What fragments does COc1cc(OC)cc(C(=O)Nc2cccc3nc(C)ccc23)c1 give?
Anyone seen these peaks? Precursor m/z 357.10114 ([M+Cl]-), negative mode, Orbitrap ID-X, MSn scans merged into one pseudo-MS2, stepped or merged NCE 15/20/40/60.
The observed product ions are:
41.99842:2[CNO-] 95.01360:6 122.03735:53 183.05646:4[C11H7N2O-] 305.09332:6[C18H13N2O3-] 306.10116:10[C18H14N2O3-] 321.12431:100[C19H17N2O3-]
